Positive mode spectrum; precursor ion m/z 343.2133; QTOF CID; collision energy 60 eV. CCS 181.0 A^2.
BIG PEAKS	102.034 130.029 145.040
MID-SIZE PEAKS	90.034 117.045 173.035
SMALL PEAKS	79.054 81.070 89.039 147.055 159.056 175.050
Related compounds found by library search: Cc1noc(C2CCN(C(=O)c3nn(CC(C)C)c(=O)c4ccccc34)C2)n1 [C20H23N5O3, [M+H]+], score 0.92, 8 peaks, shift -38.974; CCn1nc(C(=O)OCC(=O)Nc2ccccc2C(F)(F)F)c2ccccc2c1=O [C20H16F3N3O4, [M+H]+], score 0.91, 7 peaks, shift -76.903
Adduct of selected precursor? [M+H]+
What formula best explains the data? C19H26N4O2
Report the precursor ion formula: C19H27N4O2+
RDBE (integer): 9
SMILES: CC(C)Cn1nc(C(=O)N2CC(CN)CC2C)c2ccccc2c1=O
